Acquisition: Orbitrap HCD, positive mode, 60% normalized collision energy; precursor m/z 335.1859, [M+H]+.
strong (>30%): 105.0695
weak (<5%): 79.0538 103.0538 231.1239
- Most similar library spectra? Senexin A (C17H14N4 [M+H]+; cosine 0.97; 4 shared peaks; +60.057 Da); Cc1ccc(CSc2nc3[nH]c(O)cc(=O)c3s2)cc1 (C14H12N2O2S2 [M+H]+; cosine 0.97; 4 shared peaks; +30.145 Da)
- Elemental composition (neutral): C20H22N4O
- Fragment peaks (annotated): 231.1239 C12H15N4O+, 105.0695 C8H9+, 79.0538 C6H7+
- Predicted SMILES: Cc1ccc(CNc2nnc(N3CCOCC3)c3ccccc23)cc1
- Library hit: N-[(4-METHYLPHENYL)METHYL]-4-(MORPHOLIN-4-YL)PHTHALAZIN-1-AMINE
